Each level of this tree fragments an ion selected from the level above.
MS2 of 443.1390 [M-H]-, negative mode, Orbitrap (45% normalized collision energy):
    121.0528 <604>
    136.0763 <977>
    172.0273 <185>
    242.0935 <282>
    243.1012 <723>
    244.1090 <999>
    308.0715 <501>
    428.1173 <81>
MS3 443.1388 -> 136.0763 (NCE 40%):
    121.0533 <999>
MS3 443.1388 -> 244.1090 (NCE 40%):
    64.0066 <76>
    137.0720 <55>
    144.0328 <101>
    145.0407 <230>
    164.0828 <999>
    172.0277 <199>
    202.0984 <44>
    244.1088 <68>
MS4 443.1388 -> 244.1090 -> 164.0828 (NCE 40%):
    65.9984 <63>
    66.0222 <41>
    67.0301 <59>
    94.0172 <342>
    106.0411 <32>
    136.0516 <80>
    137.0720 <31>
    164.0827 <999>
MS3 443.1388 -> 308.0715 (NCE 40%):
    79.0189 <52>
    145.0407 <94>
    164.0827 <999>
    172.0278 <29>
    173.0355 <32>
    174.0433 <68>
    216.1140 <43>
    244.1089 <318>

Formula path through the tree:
C21H23N4O5S- -(C13H13N3O4S)-> C8H10NO-
C21H23N4O5S- -(C8H9NO3S)-> C13H14N3O2- -(C5H4O)-> C8H10N3O-
Q: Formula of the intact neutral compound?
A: C21H24N4O5S
Q: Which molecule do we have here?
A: N-(4-METHOXY-2-METHYLPHENYL)-2-METHYL-5-[4-(PYRROLIDINE-1-CARBONYL)-1H-PYRAZOL-5-YL]FURAN-3-SULFONAMIDE
Q: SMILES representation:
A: COc1ccc(NS(=O)(=O)c2cc(-c3[nH]ncc3C(=O)N3CCCC3)oc2C)c(C)c1
